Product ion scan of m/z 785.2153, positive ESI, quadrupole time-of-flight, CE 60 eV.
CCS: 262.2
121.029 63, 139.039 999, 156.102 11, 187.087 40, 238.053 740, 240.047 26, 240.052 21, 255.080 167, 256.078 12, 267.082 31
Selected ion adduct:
[2M+H]+
Provide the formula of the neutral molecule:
C18H20N2O6S
For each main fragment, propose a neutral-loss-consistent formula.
255.080 C11H15N2O3S+, 238.053 C11H12NO3S+, 139.039 C7H7O3+
Rings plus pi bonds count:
10
What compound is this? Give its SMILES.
Cc1oc(CNC(=O)c2ccc3c(c2)CC(C)N3S(C)(=O)=O)cc1C(=O)O
